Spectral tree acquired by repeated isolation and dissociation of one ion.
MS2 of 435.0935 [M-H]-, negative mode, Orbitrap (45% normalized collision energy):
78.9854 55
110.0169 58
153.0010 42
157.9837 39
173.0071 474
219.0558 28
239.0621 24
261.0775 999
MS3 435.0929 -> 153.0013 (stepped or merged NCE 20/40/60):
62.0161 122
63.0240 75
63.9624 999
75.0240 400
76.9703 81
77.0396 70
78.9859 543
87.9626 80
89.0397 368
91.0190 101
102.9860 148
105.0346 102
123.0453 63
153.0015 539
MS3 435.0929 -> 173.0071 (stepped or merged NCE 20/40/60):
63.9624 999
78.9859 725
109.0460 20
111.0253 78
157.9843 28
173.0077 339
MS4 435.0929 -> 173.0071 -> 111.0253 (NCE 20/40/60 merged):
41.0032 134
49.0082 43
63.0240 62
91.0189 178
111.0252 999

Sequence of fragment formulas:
C22H16FN4O3S- -(C15H11FN4O)-> C7H5O2S-
FORMULA: C22H17FN4O3S
SMILES: CS(=O)(=O)c1ccc(F)c(C(=O)Nc2ccc(-c3nc(-c4ccccc4)n[nH]3)cc2)c1
